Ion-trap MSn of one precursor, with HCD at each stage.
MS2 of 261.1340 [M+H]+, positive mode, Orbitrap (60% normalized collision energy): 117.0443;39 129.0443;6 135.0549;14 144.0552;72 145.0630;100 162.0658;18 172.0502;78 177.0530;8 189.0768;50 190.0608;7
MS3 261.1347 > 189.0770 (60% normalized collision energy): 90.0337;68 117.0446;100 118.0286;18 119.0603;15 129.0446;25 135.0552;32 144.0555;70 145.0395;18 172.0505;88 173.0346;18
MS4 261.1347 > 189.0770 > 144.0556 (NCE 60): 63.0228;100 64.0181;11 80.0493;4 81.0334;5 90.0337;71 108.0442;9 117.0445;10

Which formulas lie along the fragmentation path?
C13H17N4O2+ -(C4H8O)-> C9H9N4O+ -(CH3NO)-> C8H6N3+
From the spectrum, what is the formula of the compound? C13H16N4O2. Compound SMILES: CCC(CO)NC(=O)c1ccc2c(N)ncnc2c1.
